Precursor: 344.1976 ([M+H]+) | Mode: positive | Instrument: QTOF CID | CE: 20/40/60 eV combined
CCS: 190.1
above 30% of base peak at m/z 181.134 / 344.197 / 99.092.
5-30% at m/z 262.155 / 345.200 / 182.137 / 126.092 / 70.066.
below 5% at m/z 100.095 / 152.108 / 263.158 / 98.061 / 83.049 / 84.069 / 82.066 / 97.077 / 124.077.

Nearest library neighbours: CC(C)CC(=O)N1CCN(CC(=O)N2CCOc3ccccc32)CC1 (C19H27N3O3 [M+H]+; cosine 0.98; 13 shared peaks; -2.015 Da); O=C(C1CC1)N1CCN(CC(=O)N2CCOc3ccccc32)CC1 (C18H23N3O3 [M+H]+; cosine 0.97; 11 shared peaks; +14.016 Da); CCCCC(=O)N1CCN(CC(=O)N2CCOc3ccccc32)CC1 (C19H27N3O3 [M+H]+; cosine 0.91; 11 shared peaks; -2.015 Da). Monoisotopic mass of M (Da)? 343.1896. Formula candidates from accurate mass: C19H25N3O3 (+2.1 ppm), C12H22FN9O2 (+6.6 ppm), C12H30FN5OS2 (+8.0 ppm), C17H24F3N3O (+9.3 ppm); 40 CHNOPSFCl formulas within 10 ppm. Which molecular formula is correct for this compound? C19H25N3O3. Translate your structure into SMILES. O=C(C1CCC1)N1CCN(CC(=O)N2CCOc3ccccc32)CC1. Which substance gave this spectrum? 2-(4-cyclobutanecarbonylpiperazin-1-yl)-1-(3,4-dihydro-2H-1,4-benzoxazin-4-yl)ethan-1-one.
